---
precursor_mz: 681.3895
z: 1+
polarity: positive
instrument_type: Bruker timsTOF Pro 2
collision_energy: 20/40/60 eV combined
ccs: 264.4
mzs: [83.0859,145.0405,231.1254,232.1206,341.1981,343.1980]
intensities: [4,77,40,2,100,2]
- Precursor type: [2M+H]+
- Provide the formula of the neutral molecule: C19H24N4O2
- Give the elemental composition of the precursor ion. C38H49N8O4+
- Assigned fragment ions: 341.1981 C19H25N4O2+, 231.1254 C12H15N4O+, 145.0405 C8H5N2O+, 83.0859 C6H11+
- Which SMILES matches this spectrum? O=C(c1ccc2[nH]cnc2c1)N1CCN(C(=O)C2CCCCC2)CC1
- Library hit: 5-(4-cyclohexanecarbonylpiperazine-1-carbonyl)-1H-1,3-benzodiazole
